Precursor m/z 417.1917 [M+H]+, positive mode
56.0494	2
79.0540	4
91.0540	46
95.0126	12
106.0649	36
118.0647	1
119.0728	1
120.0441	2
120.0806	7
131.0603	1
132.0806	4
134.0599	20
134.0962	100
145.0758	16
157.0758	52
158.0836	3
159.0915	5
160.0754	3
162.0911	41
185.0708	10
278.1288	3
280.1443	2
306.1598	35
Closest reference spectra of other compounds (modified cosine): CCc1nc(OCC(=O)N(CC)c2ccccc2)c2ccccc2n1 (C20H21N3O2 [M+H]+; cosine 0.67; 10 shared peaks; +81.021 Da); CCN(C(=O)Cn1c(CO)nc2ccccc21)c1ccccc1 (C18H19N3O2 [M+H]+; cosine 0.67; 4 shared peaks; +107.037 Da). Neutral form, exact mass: 416.1848. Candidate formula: C24H24N4O3. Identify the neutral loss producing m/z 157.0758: C14H16N2O3. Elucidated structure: CCN(C(=O)Cn1c(C(C)NC(=O)c2ccco2)nc2ccccc21)c1ccccc1. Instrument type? Orbitrap ID-X. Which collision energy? NCE 60%.
